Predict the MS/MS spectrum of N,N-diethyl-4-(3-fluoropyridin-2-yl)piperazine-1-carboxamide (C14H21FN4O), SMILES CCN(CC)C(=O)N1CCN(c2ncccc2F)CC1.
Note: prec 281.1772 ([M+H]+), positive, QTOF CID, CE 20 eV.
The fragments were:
large:
100.076 [C5H10NO+]; 208.088 [C10H11FN3O+]
medium:
72.045 [C3H6NO+]; 281.178 [C14H22FN4O+]
small:
166.078 [C8H9FN3+]
Collision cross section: 158.5
